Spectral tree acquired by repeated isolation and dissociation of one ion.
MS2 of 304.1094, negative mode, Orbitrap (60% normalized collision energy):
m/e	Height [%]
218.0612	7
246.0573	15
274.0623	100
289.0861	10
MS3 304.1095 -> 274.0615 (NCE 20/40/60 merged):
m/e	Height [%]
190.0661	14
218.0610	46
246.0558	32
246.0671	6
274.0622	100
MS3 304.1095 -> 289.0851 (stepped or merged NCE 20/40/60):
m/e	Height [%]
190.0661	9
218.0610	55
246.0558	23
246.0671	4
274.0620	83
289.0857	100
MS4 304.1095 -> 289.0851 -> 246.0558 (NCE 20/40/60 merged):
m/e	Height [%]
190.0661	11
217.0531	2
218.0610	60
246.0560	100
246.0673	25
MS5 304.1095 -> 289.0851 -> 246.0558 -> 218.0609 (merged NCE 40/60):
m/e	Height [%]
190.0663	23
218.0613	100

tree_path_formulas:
C18H14N3O2- -(C2H6)-> C16H8N3O2-
C18H14N3O2- -(CH3)-> C17H11N3O2- -(CH3N2)-> C16H8NO2- -(CO)-> C15H8NO-
adduct: [M-H]-
formula: C18H15N3O2
smiles: COc1ccc(-c2n[nH]c3c2cnc2ccc(OC)cc23)cc1
